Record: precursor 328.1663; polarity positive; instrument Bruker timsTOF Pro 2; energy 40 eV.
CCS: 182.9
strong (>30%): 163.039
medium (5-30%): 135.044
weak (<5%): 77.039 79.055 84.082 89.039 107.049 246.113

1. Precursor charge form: [M+H]+
2. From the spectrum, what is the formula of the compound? C18H21N3O3
3. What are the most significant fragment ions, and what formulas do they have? 163.039 C9H7O3+, 135.044 C8H7O2+, 84.082 C5H10N+, 79.055 C6H7+
4. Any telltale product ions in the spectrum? 84.082 = tetrahydropyridinium (piperidine type)
5. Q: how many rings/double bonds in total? 10
6. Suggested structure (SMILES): Cc1cnn(C2CCCN(C(=O)c3ccc(CC(=O)O)cc3)C2)c1
